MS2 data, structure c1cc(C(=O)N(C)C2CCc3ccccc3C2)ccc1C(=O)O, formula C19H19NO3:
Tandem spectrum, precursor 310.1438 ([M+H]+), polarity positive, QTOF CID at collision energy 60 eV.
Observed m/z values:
High (> 30 %):
91.0545
Mid (5–30 %):
115.0546; 116.0625; 121.0284; 128.0628; 129.0704; 131.0862
Low (≤ 5 %):
65.0380; 77.0381; 103.0557; 149.0231
Collision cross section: 176.9
